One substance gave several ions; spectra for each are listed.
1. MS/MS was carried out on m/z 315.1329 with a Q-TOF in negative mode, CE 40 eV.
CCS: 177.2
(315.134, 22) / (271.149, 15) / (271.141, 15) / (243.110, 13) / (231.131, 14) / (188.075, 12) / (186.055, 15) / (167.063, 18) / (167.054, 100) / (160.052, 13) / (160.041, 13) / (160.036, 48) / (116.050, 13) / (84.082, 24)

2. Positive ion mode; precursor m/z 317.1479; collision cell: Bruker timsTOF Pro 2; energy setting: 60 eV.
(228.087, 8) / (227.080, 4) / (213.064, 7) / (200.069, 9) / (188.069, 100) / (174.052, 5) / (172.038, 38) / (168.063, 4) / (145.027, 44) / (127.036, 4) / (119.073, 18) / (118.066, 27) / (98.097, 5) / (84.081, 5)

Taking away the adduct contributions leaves 316.1402 from 315.1329 as [M-H]-, 316.1406 from 317.1479 as [M+H]+.
Molecular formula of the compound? C15H19F3N2O2
Fragment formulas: from the [M+H]+ precursor, 200.069 C10H9F3N+; 188.069 C9H9F3N+; 172.038 C8H5F3N+; 145.027 C7H4F3+; 119.073 C8H9N+
Elucidated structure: CCC(C(=O)O)N1CCN(c2ccc(C(F)(F)F)cc2)CC1
